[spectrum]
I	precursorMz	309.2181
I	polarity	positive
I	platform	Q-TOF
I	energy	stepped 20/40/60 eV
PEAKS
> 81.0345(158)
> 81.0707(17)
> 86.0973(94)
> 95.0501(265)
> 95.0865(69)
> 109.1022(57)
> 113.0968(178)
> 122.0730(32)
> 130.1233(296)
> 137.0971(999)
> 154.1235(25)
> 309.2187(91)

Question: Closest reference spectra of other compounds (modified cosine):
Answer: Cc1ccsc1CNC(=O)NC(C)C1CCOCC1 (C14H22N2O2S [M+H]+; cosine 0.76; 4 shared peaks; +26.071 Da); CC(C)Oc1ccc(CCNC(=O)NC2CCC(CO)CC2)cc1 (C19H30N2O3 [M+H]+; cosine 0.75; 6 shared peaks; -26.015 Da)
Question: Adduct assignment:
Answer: [M+H]+
Question: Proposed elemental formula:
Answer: C17H28N2O3
Question: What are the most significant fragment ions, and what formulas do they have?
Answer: 137.0971 C9H13O+, 130.1233 C7H16NO+, 95.0501 C6H7O+
Question: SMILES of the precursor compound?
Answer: CC(NC(=O)NC(c1ccco1)C(C)(C)C)C1CCOCC1
